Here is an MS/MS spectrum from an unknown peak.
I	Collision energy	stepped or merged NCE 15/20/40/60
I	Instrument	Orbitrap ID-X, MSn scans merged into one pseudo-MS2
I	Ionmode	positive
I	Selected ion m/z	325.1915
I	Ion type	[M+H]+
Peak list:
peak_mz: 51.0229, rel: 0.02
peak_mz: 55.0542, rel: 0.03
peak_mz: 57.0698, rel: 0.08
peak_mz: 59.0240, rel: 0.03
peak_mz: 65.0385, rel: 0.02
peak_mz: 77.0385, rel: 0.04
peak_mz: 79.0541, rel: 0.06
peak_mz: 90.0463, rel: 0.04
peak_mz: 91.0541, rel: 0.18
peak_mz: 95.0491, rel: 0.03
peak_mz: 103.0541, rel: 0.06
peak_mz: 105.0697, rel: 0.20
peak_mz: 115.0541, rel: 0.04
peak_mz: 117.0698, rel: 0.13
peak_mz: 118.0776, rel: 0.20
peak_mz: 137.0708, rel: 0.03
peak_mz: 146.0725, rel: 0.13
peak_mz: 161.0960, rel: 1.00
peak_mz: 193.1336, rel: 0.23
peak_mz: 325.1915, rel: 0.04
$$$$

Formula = C20H24N2O2
Groups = amide, benzene ring
Smiles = C(Cc1ccccc1)C(=O)NNC(=O)c1ccc(C(C)(C)C)cc1
